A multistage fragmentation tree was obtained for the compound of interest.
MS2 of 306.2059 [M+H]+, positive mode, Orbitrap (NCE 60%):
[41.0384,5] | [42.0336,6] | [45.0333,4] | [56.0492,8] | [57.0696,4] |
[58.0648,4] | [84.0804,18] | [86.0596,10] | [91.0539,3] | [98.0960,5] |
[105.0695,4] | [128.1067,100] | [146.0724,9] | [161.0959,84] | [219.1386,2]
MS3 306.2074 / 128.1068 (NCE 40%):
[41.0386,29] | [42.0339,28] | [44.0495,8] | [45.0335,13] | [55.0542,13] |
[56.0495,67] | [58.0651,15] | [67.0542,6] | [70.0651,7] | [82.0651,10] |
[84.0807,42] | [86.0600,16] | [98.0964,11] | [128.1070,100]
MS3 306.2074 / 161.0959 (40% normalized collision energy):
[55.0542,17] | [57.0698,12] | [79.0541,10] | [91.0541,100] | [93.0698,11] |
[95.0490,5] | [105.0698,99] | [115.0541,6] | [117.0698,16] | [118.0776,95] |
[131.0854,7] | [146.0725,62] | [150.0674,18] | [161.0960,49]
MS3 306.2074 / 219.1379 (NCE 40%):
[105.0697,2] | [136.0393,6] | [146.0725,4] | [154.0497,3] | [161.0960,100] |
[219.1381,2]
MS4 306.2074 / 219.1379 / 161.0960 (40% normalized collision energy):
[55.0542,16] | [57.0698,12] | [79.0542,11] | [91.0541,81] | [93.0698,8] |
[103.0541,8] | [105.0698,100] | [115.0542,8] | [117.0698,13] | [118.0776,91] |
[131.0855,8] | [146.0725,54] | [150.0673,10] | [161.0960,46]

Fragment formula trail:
C18H28NO3+, minus C11H14O2 gives C7H14NO+
C18H28NO3+, minus C7H15NO2 gives C11H13O+
C18H28NO3+, minus C4H9NO gives C14H19O2+, minus C3H6O gives C11H13O+
FORMULA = C18H27NO3
SMILES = c1cc(C(C)(C)C)ccc1C(=O)OC(C)CN1CCOCC1
